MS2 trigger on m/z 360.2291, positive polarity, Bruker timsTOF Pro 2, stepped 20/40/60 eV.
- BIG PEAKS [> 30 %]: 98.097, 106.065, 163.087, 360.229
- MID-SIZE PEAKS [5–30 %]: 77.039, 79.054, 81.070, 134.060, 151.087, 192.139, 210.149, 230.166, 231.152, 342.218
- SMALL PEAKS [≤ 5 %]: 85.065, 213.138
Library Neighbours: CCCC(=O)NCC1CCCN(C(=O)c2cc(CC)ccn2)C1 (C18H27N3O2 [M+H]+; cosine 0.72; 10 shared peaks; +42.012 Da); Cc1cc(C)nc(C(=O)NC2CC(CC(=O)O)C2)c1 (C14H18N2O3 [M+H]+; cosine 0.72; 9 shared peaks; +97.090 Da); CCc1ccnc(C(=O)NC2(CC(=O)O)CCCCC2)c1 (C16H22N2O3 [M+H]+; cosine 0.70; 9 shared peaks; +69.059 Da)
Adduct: [M+H]+
Formula: C20H29N3O3
Rdbe: 8
Smiles: CCc1cccc(C(=O)N2CCC(NC(=O)C3CC3C(C)O)C2(C)C)n1
